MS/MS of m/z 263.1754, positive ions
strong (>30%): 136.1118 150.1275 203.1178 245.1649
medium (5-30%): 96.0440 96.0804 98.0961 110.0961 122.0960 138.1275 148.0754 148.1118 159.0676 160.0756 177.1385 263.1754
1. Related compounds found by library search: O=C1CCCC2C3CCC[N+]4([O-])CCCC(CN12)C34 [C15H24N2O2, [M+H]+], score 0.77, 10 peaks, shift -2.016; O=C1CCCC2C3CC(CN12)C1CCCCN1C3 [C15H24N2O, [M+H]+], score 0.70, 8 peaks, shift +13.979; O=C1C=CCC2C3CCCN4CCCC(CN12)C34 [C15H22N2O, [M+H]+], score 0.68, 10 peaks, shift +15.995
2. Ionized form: [M+H]+
3. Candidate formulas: C15H22N2O2 (0.0 ppm), C8H22N8S (-2.6 ppm), C12H23FN2O3 (-4.4 ppm); 4 CHNOPSFCl formulas within 5 ppm
4. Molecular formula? C15H22N2O2
5. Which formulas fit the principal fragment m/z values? 245.1649 C15H21N2O+; 150.1275 C10H16N+; 136.1118 C9H14N+
6. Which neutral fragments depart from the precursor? H2O (water) to 245.1649
7. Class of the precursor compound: Matrine alkaloids
8. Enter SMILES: O=C1C=CCC2C3CCC[N+]4([O-])CCCC(CN12)C34
9. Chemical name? Oxysophocarpine
10. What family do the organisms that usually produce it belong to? Fabaceae
11. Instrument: Orbitrap ID-X
12. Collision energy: NCE 60
